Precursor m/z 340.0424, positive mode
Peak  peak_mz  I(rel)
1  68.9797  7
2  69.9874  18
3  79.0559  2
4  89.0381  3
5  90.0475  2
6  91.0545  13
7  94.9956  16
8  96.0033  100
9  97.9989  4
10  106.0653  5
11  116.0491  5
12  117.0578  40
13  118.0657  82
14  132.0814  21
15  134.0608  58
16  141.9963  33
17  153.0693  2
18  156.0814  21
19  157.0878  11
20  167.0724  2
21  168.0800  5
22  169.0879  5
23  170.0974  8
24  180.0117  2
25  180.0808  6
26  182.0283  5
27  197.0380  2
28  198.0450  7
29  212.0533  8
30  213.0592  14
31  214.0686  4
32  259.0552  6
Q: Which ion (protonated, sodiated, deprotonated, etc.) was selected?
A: [M+H]+
Q: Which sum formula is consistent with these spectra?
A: C13H13N3O4S2
Q: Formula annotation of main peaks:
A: 141.9963 C5H4NO2S+, 132.0814 C9H10N+, 118.0657 C8H8N+, 117.0578 C8H7N+, 96.0033 C5H4S+
Q: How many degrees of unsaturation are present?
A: 9
Q: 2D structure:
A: NS(=O)(=O)c1ccc2c(c1)CCN2Cc1csc([N+](=O)[O-])c1
Q: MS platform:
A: Bruker timsTOF Pro 2
Q: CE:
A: 60 eV
Q: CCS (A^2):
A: 180.1
